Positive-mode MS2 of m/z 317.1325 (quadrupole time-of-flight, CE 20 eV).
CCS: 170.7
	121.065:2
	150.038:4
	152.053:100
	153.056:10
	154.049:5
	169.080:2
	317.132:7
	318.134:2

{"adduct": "[M+H]+", "formula": "C17H20N2O2S", "smiles": "COc1ccccc1CC(=O)NC(c1nc(C)cs1)C1CC1"}
